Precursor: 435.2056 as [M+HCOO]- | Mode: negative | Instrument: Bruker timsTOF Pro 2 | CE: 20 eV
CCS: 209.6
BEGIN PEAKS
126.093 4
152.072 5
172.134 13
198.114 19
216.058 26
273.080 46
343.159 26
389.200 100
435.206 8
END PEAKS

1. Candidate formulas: C20H27FN4O3 (+1.7 ppm), C10H25F3N10O3 (+2.8 ppm), C13H32F2N6OS2 (+6.9 ppm), C17H28F6N2O (-8.2 ppm), C18H34F4S2 (+9.2 ppm); 74 CHNOPSFCl formulas within 10 ppm
2. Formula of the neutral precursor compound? C20H27FN4O3
3. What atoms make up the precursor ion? C21H28FN4O5-
4. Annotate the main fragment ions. 389.200 C20H26FN4O3-; 343.159 C18H20FN4O2-; 273.080 C13H10FN4O2-; 216.058 C11H7FN3O-; 198.114 C10H16NO3-
5. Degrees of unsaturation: 9
6. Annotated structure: C1(OCC)CC(O)(CNC(=O)NCc2ccc(-n3ccnc3)c(F)c2)C1(C)C
